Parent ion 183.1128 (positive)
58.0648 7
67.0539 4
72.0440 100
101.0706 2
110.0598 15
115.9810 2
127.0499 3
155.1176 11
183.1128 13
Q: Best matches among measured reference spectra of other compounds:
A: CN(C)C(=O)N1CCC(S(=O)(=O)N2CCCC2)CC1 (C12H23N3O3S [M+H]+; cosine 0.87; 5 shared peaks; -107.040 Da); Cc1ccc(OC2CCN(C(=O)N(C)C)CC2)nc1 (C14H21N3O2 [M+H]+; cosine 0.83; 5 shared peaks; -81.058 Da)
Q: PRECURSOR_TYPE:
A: [M+H-H2O]+
Q: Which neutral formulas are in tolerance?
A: C9H16N2O3 (0.0 ppm)
Q: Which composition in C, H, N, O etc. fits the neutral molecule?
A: C9H16N2O3
Q: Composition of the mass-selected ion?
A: C9H15N2O2+
Q: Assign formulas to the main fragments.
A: 155.1176 C8H15N2O+; 110.0598 C6H8NO+; 72.0440 C3H6NO+; 67.0539 C5H7+; 58.0648 C3H8N+
Q: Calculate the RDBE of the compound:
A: 3
Q: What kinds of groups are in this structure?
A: carboxylic acid; urea; piperidine
Q: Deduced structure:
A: CN(C)C(=O)N1CCCC(C(=O)O)C1
Q: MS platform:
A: Orbitrap ID-X
Q: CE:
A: NCE 30
